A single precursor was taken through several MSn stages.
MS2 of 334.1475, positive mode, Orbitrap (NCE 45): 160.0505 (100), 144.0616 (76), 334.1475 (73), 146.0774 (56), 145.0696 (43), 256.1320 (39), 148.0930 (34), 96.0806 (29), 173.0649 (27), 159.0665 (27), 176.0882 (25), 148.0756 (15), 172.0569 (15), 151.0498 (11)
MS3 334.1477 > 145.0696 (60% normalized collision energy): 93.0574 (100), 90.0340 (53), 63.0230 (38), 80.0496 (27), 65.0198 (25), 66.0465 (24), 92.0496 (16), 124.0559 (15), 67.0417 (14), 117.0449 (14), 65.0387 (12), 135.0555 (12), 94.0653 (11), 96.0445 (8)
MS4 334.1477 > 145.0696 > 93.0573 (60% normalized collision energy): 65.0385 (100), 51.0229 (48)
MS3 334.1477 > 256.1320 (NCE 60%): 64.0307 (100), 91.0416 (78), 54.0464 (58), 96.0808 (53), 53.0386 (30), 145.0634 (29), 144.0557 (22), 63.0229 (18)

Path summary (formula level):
C16H18F2N5O+ -(C2H2F2N)-> C14H16N4O+
Q: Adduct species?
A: [M+H]+
Q: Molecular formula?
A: C16H17F2N5O
Q: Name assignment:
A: 1-(2,2-difluoroethyl)-4-(3-{imidazo[1,5-a]pyridin-7-yl}-1,2,4-oxadiazol-5-yl)piperidine
Q: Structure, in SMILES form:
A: FC(F)CN1CCC(c2nc(-c3ccn4cncc4c3)no2)CC1
